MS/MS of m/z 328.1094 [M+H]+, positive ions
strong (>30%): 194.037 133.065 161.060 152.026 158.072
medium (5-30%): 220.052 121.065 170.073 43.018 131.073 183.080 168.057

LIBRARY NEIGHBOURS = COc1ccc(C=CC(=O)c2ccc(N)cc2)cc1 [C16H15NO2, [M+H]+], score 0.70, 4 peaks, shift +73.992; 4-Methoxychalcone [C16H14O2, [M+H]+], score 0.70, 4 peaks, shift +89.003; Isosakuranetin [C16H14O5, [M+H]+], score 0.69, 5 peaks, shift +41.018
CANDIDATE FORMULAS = C9H16ClF2N7O2 (-0.3 ppm), C19H18ClNO2 (-1.5 ppm), C16H19ClFNO3 (-5.0 ppm); 31 CHNOPSFCl formulas within 5 ppm
FORMULA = C19H18ClNO2
GROUPS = ketone; methoxy; aniline nitrogen; benzene ring; aryl chloride
SMILES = COc1ccc(C2CC(=O)C=C(Nc3ccc(Cl)cc3)C2)cc1
INSTRUMENT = Orbitrap ID-X
COLLISION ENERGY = NCE 60%
